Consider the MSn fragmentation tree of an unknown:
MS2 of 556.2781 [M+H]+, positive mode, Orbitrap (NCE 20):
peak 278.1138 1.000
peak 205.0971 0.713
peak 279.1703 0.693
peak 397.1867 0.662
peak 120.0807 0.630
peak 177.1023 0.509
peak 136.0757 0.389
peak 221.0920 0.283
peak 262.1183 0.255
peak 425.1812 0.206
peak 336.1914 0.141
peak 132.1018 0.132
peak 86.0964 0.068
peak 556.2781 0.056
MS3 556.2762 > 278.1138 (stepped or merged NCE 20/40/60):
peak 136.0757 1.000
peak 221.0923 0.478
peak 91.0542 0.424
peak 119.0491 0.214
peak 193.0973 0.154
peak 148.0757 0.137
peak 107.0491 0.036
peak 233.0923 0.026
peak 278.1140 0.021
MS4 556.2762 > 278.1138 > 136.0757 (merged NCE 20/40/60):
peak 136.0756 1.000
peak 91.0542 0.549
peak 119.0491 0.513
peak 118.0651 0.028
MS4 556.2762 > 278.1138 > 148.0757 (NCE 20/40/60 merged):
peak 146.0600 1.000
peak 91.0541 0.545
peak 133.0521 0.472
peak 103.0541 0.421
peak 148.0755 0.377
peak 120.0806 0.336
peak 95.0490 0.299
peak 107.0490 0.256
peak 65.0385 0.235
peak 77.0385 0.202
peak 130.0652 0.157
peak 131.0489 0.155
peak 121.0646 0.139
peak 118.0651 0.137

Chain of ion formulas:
C28H38N5O7+ -(C15H22N2O3)-> C13H16N3O4+ -(C5H6N2O3)-> C8H10NO+
C28H38N5O7+ -(C15H22N2O3)-> C13H16N3O4+ -(C4H6N2O3)-> C9H10NO+
Neutral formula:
C28H37N5O7
Compound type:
Amino acids, peptides, and analogues
State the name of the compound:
Leu-enkephalin
Structure, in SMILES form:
CC(C)CC(NC(=O)C(Cc1ccccc1)NC(=O)CNC(=O)CNC(=O)C(N)Cc1ccc(O)cc1)C(=O)O
